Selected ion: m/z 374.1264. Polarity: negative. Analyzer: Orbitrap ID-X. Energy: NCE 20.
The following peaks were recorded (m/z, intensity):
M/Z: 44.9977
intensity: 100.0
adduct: [M+HCOO]-
formula: C19H15N5O
rdbe: 15
groups: amide, nitrile, benzene ring
smiles: N#Cc1cccc(C(=O)N2CC(n3cc(-c4ccccc4)nn3)C2)c1
